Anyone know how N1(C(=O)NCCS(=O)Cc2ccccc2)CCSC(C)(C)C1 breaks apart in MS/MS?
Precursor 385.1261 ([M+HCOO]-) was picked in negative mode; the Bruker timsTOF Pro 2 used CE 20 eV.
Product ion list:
130.0696 / 27 C6H12NS-
248.0649 / 9 C9H16N2O2S2-
248.0709 / 2
251.0851 / 18 C12H15N2O2S-
279.1178 / 22 C14H19N2O2S-
339.1203 / 100 C16H23N2O2S2-
